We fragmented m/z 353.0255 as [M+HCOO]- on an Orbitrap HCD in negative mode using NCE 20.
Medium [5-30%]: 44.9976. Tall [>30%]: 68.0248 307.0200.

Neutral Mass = 308.0273
Formula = C12H13BrN4O
Smiles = CC(CNC(=O)c1cccc(Br)c1)n1cncn1
